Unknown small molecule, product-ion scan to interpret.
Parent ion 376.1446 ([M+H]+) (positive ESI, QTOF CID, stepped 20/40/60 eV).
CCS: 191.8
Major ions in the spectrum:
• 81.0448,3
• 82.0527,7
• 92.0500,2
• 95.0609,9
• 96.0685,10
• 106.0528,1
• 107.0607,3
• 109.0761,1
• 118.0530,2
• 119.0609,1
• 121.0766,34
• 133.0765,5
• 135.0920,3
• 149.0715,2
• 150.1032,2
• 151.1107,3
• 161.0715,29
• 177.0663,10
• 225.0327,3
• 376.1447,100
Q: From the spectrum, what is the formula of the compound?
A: C17H21N5O3S
Q: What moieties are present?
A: sulfonamide; benzene ring; imidazole
Q: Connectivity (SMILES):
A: Cn1c(=O)n(C)c2cc(S(=O)(=O)NCC3CCc4nccn4C3)ccc21
